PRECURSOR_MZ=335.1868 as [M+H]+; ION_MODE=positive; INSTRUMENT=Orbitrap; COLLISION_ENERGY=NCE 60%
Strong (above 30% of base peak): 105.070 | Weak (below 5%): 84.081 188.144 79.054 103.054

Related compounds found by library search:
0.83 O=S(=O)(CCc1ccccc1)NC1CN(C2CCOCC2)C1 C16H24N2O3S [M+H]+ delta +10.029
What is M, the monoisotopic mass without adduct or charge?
334.1794
Composition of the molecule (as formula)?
C20H22N4O
Which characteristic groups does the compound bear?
tertiary amine; benzene ring; pyridine; piperidine
Give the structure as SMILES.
C1CCN(Cc2ccc(C)cc2)C(c2nc(-c3ccncc3)no2)C1
Which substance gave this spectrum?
4-(5-{1-[(4-METHYLPHENYL)METHYL]PIPERIDIN-2-YL}-1,2,4-OXADIAZOL-3-YL)PYRIDINE
